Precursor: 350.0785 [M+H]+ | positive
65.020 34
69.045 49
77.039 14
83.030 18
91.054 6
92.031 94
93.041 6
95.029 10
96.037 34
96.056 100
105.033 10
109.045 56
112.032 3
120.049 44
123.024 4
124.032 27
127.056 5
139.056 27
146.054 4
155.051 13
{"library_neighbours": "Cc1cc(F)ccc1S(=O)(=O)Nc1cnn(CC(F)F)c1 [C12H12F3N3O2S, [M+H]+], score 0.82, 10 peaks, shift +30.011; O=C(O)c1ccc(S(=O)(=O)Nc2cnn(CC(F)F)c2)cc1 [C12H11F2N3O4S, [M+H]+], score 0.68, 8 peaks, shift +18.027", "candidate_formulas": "C13H14F3N3O3S (+1.2 ppm), C16H8FN7O2 (-3.2 ppm), C14H7F4N7 (+3.8 ppm); 104 CHNOPSFCl formulas within 10 ppm", "formula": "C13H14F3N3O3S", "fragments": "96.056 C4H6N3+, 69.045 C3H5N2+, 65.020 C2H3F2+", "diagnostic_ions": "77.039 = phenyl", "smiles": "COc1ccc(S(=O)(=O)Nc2cnn(CC(F)F)c2)c(C)c1F", "instrument": "Bruker timsTOF Pro 2", "collision_energy": "60 eV", "ccs": "179.3"}
